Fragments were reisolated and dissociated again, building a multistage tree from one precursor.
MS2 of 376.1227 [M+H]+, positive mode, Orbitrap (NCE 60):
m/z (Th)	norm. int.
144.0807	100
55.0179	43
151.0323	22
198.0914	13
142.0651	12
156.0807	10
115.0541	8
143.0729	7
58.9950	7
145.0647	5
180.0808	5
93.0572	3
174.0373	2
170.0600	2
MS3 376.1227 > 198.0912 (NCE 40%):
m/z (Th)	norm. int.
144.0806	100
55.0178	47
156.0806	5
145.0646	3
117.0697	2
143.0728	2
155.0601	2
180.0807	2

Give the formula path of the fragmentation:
C20H18N5OS+ -(C7H6N4S)-> C13H12NO+
Formula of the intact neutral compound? C20H17N5OS. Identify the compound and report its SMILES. O=C(CCSc1nnnn1-c1ccccc1)Nc1cccc2ccccc12.
